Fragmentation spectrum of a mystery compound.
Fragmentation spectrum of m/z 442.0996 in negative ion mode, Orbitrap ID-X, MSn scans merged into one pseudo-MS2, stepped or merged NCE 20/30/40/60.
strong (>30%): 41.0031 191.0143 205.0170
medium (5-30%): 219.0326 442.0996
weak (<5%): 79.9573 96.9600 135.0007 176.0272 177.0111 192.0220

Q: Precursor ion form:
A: [M-H]-
Q: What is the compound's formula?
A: C22H22ClN3O3S
Q: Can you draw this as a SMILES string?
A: O=c1ccc(-c2ccc(Cl)cc2)nn1CCNS(=O)(=O)c1ccc2c(c1)CCCC2
